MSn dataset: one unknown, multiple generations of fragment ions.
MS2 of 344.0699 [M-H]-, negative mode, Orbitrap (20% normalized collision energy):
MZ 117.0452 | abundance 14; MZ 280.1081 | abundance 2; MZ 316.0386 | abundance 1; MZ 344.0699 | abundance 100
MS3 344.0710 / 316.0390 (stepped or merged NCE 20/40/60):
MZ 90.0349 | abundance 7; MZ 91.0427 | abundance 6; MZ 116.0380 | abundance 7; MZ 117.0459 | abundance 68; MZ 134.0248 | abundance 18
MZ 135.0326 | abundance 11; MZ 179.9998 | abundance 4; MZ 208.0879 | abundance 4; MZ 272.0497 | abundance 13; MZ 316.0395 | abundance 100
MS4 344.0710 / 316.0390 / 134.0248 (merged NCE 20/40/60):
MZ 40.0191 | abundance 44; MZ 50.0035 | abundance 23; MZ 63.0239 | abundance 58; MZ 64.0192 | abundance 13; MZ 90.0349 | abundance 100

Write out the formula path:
C16H14N3O4S-, minus C2H4 gives C14H10N3O4S-, minus C7H6N2O2S gives C7H4NO2-
FORMULA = C16H15N3O4S
SMILES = CCOC(=O)c1ccc(NS(=O)(=O)c2c[nH]c3ncccc23)cc1
